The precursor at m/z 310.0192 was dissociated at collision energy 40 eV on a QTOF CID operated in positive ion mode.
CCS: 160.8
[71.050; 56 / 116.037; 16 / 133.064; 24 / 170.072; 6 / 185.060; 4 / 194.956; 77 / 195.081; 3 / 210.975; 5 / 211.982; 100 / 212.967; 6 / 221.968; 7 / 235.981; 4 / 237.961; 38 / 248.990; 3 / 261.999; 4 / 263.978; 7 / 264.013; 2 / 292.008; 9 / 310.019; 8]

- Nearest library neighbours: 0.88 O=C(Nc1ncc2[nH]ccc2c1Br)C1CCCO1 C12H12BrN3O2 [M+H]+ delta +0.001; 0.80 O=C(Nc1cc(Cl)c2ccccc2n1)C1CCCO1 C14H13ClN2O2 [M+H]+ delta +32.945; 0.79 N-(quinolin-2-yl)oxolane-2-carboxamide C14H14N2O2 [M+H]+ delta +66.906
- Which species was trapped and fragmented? [M+H]+
- MONOISOTOPIC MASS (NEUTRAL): 309.0113
- Which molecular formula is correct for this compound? C12H12BrN3O2
- Fragment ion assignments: 237.961 C8H5BrN3O+; 211.982 C7H7BrN3+; 194.956 C7H4BrN2+; 116.037 C7H4N2+; 71.050 C4H7O+
- Structure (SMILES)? O=C(Nc1cc(Br)c2cc[nH]c2n1)C1CCCO1
